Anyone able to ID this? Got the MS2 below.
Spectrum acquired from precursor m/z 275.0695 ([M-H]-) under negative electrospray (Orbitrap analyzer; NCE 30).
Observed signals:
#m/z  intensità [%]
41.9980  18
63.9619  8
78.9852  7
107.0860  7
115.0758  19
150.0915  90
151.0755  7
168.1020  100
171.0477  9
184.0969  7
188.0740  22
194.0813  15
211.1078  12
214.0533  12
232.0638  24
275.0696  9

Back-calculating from [M-H]-, 275.0695 + 1.0073 yields a neutral mass of 276.0768 Da.
Entry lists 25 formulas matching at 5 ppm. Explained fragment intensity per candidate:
C12H13N4O2P -3.0 ppm, 50%
C10H16N2O5S -4.4 ppm, 100%
C6H18ClN4O4P +4.9 ppm, 72%
With C10H16N2O5S, the peak at m/z 232.0638 becomes C9H14NO4S-; with C6H18ClN4O4P it stays unassigned.
Consensus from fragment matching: C10H16N2O5S (-4.4 ppm error, RDBE 4).
Top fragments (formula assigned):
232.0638 C9H14NO4S-, loss of isocyanic acid (CHNO)
194.0813 C10H12NO3-, loss of H3NO2S
188.0740 C8H14NO2S-, loss of C2HNO3
168.1020 C9H14NO2-, loss of CHNO3S
150.0915 C9H12NO-, loss of CH3NO4S
115.0758 C6H11O2-, loss of C4H4N2O3S
41.9980 CNO-, loss of C9H15NO4S; cyanate
Annotation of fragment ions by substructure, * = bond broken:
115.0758 *C(*)CCCCC(=O)O
The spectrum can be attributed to Biotin sulfone, C10H16N2O5S, O=C(O)CCCCC1C2NC(=O)NC2CS1(=O)=O.
Is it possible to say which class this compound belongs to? Organoheterocyclic compounds / Biotin and derivatives
